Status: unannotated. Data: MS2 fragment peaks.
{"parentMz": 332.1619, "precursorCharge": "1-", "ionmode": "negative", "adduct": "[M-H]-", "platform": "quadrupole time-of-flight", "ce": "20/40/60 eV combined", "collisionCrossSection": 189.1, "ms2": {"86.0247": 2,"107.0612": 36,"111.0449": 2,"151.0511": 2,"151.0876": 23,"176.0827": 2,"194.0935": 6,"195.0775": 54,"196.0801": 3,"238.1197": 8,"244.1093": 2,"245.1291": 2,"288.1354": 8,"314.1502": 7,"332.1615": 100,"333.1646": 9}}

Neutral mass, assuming [M-H]-: 332.1619 + 1.0073 = 333.1692 Da.
Against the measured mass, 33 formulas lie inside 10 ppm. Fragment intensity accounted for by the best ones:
C17H23N3O4 +1.0 ppm, 93%
C10H23N9O2S -1.1 ppm, 94%
C11H24N7O3P +4.1 ppm, 93%
Tie-break: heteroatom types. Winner C17H23N3O4 (+1.0 ppm, RDBE 8); runner-up C10H23N9O2S needs more element kinds.
Observed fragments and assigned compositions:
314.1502 C17H20N3O3-, loss of water (H2O)
288.1354 C15H18N3O3-, loss of C2H4O
238.1197 C11H16N3O3-, loss of C6H6O
195.0775 C9H11N2O3-, loss of C8H11NO
194.0935 C9H12N3O2-, loss of C8H10O2
151.0876 C8H11N2O-, loss of C9H11NO3
107.0612 C6H7N2-, loss of C11H15NO4
Annotation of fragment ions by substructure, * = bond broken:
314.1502 *CCN(Cc1ccc(C)o1)C(=O)c1n[nH]c2c1CC(C)OC2C
288.1354 *N(Cc1ccc(C)o1)C(=O)c1n[nH]c2c1CC(C)OC2C
238.1197 *N(CCO)C(=O)c1n[nH]c2c1CC(C)OC2C
194.0935 *N(*)C(=O)c1n[nH]c2c1CC(C)OC2C
The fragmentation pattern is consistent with Cc1ccc(CN(CCO)C(=O)c2n[nH]c3c2CC(C)OC3C)o1, formula C17H23N3O4.
